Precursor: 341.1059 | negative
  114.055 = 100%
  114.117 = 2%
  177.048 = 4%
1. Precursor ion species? [M-H]-
2. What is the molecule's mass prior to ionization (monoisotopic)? 342.1128
3. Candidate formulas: C17H15FN4O3 (+1.0 ppm), C12H16ClFN8O (+3.5 ppm), C15H20FN2O4P (-3.8 ppm), C12H15F5N4O2 (+4.9 ppm); 76 CHNOPSFCl formulas within 10 ppm
4. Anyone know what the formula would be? C17H15FN4O3
5. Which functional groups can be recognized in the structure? amide, nitrile, benzene ring, pyrimidine, aryl fluoride
6. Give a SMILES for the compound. N#Cc1cn(C2CC2)c(=O)n(CCC(=O)Nc2cccc(F)c2)c1=O
7. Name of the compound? 3-(5-cyano-3-cyclopropyl-2,6-dioxo-1,2,3,6-tetrahydropyrimidin-1-yl)-N-(3-fluorophenyl)propanamide
8. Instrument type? Bruker timsTOF Pro 2
9. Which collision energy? 40 eV
10. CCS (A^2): 180.3
